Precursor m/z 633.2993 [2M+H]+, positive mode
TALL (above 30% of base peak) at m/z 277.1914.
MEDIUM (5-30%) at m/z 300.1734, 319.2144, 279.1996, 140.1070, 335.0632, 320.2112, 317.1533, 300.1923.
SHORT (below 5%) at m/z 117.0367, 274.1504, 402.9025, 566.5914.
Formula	C15H17FN6O
Smiles	C(=O)(c1ccnnc1)N(C)CC1CC(F)CN1c1ccncn1
Name	N-{[(2S,4S)-4-fluoro-1-(pyrimidin-4-yl)pyrrolidin-2-yl]methyl}-N-methylpyridazine-4-carboxamide
Instrument	Bruker timsTOF Pro 2
Collision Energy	20/40/60 eV combined
Ccs	245.6
